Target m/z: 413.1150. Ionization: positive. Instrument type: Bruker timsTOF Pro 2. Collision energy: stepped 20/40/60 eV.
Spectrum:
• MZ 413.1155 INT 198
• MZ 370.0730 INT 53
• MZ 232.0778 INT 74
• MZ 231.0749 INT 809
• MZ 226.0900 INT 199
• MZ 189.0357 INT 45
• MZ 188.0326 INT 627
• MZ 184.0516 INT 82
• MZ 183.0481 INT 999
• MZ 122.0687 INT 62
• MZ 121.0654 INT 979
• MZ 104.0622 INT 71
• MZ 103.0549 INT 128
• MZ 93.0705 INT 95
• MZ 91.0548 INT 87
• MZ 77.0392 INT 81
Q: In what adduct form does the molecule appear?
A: [M+H]+
Q: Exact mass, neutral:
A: 412.1068
Q: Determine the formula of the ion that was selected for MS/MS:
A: C19H20F3N2O3S+
Q: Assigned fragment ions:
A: 231.0749 C10H10F3N2O+, 226.0900 C11H16NO2S+, 188.0326 C8H5F3NO+
Q: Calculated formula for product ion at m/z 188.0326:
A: C8H5F3NO+
Q: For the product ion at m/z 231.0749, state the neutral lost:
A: C9H10O2S
Q: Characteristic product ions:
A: 91.0548 = benzyl/tropylium
Q: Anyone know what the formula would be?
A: C19H19F3N2O3S
Q: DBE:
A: 10
Q: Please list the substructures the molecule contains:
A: sulfone, tertiary amine, benzene ring, trifluoromethyl
Q: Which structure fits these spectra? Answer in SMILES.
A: O=S(C)(=O)c1ccc(C(C)N(C)Cc2nc3cc(C(F)(F)F)ccc3o2)cc1
